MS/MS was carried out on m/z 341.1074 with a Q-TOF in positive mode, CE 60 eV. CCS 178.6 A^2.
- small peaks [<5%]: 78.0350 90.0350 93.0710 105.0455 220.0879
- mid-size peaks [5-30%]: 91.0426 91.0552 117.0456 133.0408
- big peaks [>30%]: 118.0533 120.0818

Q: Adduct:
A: [M+H]+
Q: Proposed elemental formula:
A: C17H16N4O2S
Q: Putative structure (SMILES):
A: Cc1cccc(N(CCC#N)S(=O)(=O)c2c[nH]c3ncccc23)c1
